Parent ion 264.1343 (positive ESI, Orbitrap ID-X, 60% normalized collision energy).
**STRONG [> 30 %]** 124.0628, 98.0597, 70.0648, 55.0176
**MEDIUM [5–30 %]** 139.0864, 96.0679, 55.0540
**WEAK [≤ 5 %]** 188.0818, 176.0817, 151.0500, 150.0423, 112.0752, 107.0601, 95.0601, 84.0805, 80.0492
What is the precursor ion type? [M+H]+. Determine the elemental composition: C13H17N3O3. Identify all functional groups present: amide, lactam, methoxy, pyridine. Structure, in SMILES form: COc1ncc(C)cc1NC(=O)C1CCCC(=O)N1.
